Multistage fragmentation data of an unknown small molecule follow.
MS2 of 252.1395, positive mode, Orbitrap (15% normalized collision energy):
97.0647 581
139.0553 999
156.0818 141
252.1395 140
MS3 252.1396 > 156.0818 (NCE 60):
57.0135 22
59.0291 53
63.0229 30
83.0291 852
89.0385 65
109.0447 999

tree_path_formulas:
C14H19FNO2+ -(C6H8O)-> C8H11FNO+
Q: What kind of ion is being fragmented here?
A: [M+H]+
Q: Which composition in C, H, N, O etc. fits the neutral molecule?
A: C14H18FNO2
Q: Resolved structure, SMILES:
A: COc1ccc(F)cc1CNC(=O)C1CC1(C)C
